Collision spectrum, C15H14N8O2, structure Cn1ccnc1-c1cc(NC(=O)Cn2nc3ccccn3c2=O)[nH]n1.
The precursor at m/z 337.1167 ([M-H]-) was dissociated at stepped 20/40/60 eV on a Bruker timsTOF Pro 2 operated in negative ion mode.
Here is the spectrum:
+++ above 30% of base peak:
162.0783 [C7H8N5-] / 188.0584 [C8H6N5O-] / 337.1169 [C15H13N8O2-]
++ 5-30%:
217.0820
+ below 5%:
107.0366 / 117.0336 / 134.0365 [C6H4N3O-] / 147.0555 / 173.0353 / 294.1119
